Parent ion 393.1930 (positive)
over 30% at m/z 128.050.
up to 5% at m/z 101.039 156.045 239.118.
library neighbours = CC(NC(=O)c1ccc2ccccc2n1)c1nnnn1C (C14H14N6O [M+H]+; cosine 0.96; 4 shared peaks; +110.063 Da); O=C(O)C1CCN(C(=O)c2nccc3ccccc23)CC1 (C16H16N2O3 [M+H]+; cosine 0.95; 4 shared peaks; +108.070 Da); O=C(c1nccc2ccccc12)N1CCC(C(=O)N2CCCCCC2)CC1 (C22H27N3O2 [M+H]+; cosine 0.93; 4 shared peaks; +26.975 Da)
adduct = [M+H]+
formula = C22H24N4O3
fragments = 128.050 C9H6N+
smiles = O=C(c1ccc2ccccc2n1)N1CCCCC1c1nnc(C2CCOCC2)o1
instrument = Bruker timsTOF Pro 2
collision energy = 60 eV
ccs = 198.7
